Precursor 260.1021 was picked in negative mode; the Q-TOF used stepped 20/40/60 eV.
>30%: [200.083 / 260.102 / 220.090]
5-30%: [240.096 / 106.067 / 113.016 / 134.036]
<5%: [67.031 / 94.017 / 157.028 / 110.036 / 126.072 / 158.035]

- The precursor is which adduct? [M-H]-
- Formula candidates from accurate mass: C11H14F3N3O (+1.8 ppm), C7H16N7O2P (-3.6 ppm), C13H15N3O3 (-7.5 ppm), C8H15N5O5 (+7.9 ppm); 14 CHNOPSFCl formulas within 10 ppm
- Top-ranked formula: C11H14F3N3O
- Formula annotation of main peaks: 240.096 C11H12F2N3O-, 220.090 C11H11FN3O-, 200.083 C11H10N3O-, 134.036 C6H4N3O-, 94.017 C4H2N2O-
- SMILES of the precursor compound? c1ncc(C(=O)N2CCCC(CC(F)(F)F)C2)[nH]1
